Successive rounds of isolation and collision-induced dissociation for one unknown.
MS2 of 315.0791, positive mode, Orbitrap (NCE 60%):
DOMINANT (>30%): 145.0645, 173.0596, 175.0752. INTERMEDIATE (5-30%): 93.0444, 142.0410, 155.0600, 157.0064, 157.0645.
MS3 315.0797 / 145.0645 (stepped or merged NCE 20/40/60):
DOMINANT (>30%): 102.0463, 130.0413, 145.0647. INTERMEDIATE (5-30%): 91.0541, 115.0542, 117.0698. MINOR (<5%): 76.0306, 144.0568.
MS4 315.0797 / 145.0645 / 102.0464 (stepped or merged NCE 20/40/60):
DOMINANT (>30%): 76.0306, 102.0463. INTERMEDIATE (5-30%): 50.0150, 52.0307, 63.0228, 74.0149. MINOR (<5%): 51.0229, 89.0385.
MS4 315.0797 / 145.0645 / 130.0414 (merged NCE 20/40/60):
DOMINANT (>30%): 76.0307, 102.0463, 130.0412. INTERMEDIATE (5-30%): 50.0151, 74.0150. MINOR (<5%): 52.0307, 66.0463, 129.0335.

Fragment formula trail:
C16H15N2O3S+, minus C6H6N2O2S gives C10H9O+, minus C2H3O gives C8H6+
C16H15N2O3S+, minus C6H6N2O2S gives C10H9O+, minus CH3 gives C9H6O+
Question: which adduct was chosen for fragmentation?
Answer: [M+H]+
Question: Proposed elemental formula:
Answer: C16H14N2O3S
Question: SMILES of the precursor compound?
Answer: c1ccc2c(OC)ccc(S(=O)(=O)Nc3ccncc3)c2c1
